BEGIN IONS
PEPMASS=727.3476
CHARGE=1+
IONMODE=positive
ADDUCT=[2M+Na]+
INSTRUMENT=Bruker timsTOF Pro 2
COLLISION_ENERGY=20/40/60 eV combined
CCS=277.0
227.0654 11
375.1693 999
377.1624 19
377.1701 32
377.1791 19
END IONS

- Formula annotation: C21H24N2O3
